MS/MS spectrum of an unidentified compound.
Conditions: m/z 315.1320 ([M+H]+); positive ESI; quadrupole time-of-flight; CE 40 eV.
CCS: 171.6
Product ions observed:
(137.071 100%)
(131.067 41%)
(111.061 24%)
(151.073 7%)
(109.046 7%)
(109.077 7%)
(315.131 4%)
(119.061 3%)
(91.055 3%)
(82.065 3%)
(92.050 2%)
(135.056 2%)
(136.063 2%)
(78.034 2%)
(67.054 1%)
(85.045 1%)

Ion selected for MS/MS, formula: C15H18F3N2O2+. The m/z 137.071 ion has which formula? C7H9N2O+. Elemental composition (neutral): C15H17F3N2O2. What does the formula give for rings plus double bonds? 7. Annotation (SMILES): O=C(C1CCCC(C(F)(F)F)C1)N1CCOc2ncccc21.
